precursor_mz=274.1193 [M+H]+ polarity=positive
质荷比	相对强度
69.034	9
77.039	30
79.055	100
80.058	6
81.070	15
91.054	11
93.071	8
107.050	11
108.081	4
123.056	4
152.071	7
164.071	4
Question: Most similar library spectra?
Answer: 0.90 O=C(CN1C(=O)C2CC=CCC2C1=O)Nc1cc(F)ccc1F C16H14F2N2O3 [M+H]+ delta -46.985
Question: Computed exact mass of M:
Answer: 273.1113
Question: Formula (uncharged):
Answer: C14H15N3O3
Question: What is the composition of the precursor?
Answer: C14H16N3O3+
Question: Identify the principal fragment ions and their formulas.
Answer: 81.070 C6H9+; 79.055 C6H7+; 77.039 C6H5+
Question: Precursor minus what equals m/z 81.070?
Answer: C8H7N3O3
Question: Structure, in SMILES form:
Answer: O=C1C2CC=CCC2C(=O)N1Cc1noc(C2CC2)n1
Question: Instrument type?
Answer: Bruker timsTOF Pro 2
Question: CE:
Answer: 40 eV
Question: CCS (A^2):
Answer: 161.2
